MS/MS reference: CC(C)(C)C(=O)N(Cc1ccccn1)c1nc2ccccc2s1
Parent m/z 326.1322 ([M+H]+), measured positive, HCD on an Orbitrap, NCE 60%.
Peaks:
252.059 (23, C14H10N3S+), 241.067 (25), 240.059 (20, C13H10N3S+), 225.048 (100, C13H9N2S+), 224.040 (8, C13H8N2S+), 208.087 (7), 163.032 (9, C8H7N2S+), 136.022 (27, C7H6NS+), 135.055 (7, C7H7N2O+), 107.060 (34, C6H7N2+), 93.057 (100, C6H7N+), 92.049 (45, C6H6N+), 80.049 (11, C5H6N+), 79.042 (14, C5H5N+), 65.039 (6, C5H5+), 57.070 (91, C4H9+)
